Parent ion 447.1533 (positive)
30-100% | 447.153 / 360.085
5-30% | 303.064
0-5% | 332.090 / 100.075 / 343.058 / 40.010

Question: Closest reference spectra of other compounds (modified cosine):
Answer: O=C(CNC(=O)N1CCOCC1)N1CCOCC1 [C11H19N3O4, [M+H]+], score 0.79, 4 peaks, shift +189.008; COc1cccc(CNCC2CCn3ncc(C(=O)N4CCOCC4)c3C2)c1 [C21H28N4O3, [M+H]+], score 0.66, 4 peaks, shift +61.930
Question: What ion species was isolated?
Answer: [M+H]+
Question: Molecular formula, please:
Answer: C20H23ClN6O4
Question: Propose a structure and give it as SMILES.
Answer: Cn1c(=O)n(Cc2ccc(Cl)cc2)c(=O)c2c1nc(CN1CCOCC1)n2CC(N)=O
Question: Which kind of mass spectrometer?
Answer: Orbitrap ID-X
Question: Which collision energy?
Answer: NCE 20%
